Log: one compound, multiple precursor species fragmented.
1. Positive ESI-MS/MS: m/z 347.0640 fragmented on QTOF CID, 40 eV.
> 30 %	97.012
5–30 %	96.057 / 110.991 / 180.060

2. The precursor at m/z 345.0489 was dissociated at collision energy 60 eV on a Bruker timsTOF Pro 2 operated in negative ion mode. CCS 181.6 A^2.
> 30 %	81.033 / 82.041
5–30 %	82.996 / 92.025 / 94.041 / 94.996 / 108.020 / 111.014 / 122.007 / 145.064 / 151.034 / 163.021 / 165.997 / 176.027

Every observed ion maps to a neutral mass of 346.0567 from 347.0640 as [M+H]+, 346.0562 from 345.0489 as [M-H]-.
{"formula": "C15H14N4O2S2", "fragments": "from the [M+H]+ precursor, 180.060 C8H10N3S+; 110.991 C5H3OS+; 97.012 C5H5S+; 96.057 C4H6N3+", "smiles": "O=C(CNC(=O)c1ccsc1)Nc1ccnn1Cc1ccsc1"}
